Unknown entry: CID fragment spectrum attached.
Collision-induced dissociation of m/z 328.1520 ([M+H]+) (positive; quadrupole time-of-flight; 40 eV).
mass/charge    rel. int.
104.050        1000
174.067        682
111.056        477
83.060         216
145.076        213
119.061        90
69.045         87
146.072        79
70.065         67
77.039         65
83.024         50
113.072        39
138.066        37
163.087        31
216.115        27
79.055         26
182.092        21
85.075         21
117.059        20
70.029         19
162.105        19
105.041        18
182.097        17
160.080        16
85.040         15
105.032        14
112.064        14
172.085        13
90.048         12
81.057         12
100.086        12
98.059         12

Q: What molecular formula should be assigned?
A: C15H17N7O2
Q: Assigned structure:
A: Cc1noc(C(C)NC(=O)C(C)n2nnc(-c3ccccc3)n2)n1
